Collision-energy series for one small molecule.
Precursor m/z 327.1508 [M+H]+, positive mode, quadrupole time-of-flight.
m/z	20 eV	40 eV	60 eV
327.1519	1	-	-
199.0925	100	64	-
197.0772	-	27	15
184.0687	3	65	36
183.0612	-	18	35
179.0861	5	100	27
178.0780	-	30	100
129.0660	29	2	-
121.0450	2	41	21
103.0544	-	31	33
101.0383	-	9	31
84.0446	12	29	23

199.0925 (C14H12F+) rules the low-energy spectrum, and 178.0780 (C14H10+) rules the high-energy one.
Question: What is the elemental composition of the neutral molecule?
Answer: C19H19FN2O2
Question: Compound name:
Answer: N-[1-(2-fluorophenyl)-2-phenylethyl]-5-oxopyrrolidine-2-carboxamide
Question: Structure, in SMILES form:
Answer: O=C1CCC(C(=O)NC(Cc2ccccc2)c2ccccc2F)N1
